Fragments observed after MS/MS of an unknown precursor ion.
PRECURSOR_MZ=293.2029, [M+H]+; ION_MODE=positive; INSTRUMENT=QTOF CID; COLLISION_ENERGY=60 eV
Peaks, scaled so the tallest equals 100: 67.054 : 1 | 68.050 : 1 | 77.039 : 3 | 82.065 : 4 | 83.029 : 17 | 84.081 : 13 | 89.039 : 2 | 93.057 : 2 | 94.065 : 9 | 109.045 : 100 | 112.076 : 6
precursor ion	C17H26FN2O+
diagnostic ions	109.045 = fluorobenzyl; 84.081 = tetrahydropyridinium (piperidine type); 77.039 = phenyl
formula	C17H25FN2O
groups	amide; tertiary amine; benzene ring; piperidine; aryl fluoride
smiles	CNC(=O)C1CCN(C(C)CCc2cccc(F)c2)CC1
